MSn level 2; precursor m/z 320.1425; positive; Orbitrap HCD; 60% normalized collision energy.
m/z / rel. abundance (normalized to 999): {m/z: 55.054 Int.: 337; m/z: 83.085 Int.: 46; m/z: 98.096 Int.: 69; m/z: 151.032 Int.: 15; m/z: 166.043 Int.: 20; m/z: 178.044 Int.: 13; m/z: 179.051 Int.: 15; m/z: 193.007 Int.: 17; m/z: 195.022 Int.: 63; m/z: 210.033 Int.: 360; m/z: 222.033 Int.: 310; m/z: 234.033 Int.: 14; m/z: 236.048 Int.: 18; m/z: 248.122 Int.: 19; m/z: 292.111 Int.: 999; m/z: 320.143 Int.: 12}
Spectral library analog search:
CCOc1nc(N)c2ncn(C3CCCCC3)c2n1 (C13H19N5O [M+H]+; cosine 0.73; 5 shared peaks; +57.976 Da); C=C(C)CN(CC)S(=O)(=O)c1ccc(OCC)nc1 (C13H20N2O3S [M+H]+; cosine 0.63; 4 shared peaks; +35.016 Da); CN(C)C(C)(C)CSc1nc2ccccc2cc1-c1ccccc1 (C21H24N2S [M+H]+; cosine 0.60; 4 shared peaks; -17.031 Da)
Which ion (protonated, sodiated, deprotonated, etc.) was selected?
[M+H]+
Neutral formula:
C16H21N3O2S
Which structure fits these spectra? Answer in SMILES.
CCOC(=O)c1sc2ncnc(N3CCCC(C)C3)c2c1C
